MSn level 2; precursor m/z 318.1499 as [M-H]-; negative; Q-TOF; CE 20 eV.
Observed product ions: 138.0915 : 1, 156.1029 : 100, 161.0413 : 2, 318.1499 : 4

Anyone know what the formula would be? C18H22FNO3. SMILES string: c1cc(F)ccc1C=CCC(=O)N1CCCCC1CCC(=O)O.
